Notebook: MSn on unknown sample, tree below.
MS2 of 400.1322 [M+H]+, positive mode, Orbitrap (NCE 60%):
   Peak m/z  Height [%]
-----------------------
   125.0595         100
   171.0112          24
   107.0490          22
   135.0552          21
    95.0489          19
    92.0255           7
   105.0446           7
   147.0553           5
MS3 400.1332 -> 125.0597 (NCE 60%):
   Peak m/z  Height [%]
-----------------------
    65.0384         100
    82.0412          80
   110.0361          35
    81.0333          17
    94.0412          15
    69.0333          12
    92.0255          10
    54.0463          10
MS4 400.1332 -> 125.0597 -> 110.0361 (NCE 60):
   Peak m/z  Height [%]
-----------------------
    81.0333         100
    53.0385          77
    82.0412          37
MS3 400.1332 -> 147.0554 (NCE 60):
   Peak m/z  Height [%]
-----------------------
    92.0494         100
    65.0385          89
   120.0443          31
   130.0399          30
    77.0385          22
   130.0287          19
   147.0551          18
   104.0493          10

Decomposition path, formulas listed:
C20H22N3O4S+ -(C12H15NO3S)-> C8H7N2O+
Formula	C20H21N3O4S
Smiles	S(=O)(=O)(c1cccc(OC)c1)N1CCCC(n2cnc3ccccc3c2=O)C1
